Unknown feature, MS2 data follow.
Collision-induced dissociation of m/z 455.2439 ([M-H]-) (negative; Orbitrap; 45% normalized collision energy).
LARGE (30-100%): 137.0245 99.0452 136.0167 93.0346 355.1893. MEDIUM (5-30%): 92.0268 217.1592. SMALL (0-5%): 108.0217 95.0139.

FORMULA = C27H36O6
SMILES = CC(C)C1(O)CCC2(C)C(OC(=O)C(C)=CC)C=C(C)CC(OC(=O)c3ccc(O)cc3)C21
